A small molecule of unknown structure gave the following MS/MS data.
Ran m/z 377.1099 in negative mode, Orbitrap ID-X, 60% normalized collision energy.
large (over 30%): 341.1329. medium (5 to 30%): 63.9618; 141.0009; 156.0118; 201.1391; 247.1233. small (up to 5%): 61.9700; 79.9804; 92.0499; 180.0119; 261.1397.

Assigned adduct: [M+Cl]-. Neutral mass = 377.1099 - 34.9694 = 342.1405 Da.
How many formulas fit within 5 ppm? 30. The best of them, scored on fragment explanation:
C10H24FN6O2PS +0.6 ppm, 98%
C19H22N2O2S +0.9 ppm, 98%
C9H20F2N8O2S +2.0 ppm, 98%
Fragment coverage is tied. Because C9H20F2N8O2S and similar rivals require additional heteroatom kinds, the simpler C19H22N2O2S is chosen (+0.9 ppm; RDBE 10).
Assigned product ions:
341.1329 C19H21N2O2S-, loss of hydrogen chloride (ClH)
261.1397 C18H17N2-, loss of CH5ClO2S
201.1391 C13H17N2-, loss of C6H5ClO2S
141.0009 C6H5O2S-, loss of C13H17ClN2
63.9618 O2S-, loss of C19H22ClN2
61.9700 NOS-, loss of C19H22ClNO
Parts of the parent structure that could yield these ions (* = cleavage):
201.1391 *N=C(*)Nc1c(C(C)C)cccc1C(C)C
141.0009 *c1ccccc1S(*)(=O)=O
All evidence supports C19H22N2O2S with the connectivity CC(C)c1cccc(C(C)C)c1NC1=NS(=O)(=O)c2ccccc21.
